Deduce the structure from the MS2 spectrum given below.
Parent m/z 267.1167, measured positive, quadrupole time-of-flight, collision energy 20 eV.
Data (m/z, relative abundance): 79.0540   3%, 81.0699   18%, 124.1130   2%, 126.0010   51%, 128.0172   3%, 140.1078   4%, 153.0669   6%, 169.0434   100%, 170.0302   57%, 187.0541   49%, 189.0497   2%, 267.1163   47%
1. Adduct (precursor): [M+H]+
2. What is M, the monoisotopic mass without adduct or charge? 266.1089
3. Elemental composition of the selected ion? C13H19N2O2S+
4. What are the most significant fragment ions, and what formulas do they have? 187.0541 C7H11N2O2S+, 169.0434 C7H9N2OS+, 126.0010 C5H4NOS+
5. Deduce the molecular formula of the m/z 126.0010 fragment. C5H4NOS+
6. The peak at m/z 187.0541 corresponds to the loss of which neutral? C6H8
7. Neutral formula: C13H18N2O2S
8. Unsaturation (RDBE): 6
9. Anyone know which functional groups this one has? amide; morpholine
10. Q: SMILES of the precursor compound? Cc1nscc1C(=O)N1CCOCC12CCCC2
